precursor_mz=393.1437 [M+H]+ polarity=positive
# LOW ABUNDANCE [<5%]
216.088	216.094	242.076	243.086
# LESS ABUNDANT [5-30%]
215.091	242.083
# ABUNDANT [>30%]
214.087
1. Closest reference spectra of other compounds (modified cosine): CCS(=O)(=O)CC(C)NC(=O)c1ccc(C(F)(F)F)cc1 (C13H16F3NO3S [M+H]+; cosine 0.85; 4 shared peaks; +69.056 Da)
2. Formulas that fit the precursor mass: C22H20N2O5 (-2.0 ppm), C23H24N2S2 (-4.3 ppm), C13H29ClN2O7S (-5.0 ppm), C19H27ClF2O2S (-6.2 ppm); 149 CHNOPSFCl formulas within 10 ppm
3. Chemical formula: C22H20N2O5
4. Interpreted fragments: 242.083 C14H12NO3+; 214.087 C13H12NO2+
5. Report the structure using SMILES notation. O=C(NC(Cc1ccccc1)C(=O)Nc1ccc2c(c1)OCCO2)c1ccco1
6. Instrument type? Bruker timsTOF Pro 2
7. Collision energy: 20 eV
8. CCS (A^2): 254.2
